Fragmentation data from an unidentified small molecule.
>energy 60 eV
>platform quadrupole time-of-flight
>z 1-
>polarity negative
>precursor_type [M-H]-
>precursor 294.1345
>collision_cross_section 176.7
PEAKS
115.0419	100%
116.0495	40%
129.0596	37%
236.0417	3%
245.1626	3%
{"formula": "C16H17N5O", "groups": "amide; benzene ring; indole; pyrrolidine", "smiles": "O=C(c1cccc2[nH]ccc12)N1CCCC1Cn1ccnn1"}
